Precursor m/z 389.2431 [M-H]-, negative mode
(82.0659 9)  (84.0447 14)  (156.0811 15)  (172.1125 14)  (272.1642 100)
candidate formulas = C17H35ClN6O2 (-1.6 ppm), C18H30N8O2 (+3.1 ppm), C22H34N2O4 (-3.8 ppm); 16 CHNOPSFCl formulas within 5 ppm
formula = C22H34N2O4
precursor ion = C22H33N2O4-
smiles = C(CNC(=O)C(CC(C)C)NC(=O)c1ccc(C(C)(C)C)cc1)CC(=O)OC
instrument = Orbitrap ID-X, MSn scans merged into one pseudo-MS2
collision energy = stepped or merged NCE 15/20/40/60
